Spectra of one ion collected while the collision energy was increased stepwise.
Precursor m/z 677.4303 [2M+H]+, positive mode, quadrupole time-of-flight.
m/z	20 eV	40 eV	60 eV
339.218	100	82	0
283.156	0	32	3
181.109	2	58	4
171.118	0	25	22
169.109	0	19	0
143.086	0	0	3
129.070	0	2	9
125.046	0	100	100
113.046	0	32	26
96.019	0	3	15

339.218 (C20H27N4O+) rules the low-energy spectrum, and 125.046 (C4H5N4O+) rules the high-energy one.
Peak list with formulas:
339.218 C20H27N4O+, 283.156 C16H19N4O+, 181.109 C8H13N4O+, 171.118 C13H15+, 169.109 C7H13N4O+, 125.046 C4H5N4O+, 96.019 C3H2N3O+
Give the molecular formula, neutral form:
C20H26N4O
Deduced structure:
c1ccccc1C1N(C(=O)c2ncn(C(C)(C)C)n2)CC12CCCC2
